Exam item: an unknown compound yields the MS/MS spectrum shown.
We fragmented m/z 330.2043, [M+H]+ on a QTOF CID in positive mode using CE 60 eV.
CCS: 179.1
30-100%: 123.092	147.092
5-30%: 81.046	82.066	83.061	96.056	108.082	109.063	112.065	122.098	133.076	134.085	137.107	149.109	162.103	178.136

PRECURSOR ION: C16H24N7O+
FORMULA: C16H23N7O
SMILES: Cc1nn(C)c(C)c1C1C(NCc2nccc(N)n2)CC(=O)N1C
NAME: (4R,5S)-4-{[(4-aminopyrimidin-2-yl)methyl]amino}-1-methyl-5-(1,3,5-trimethyl-1H-pyrazol-4-yl)pyrrolidin-2-one
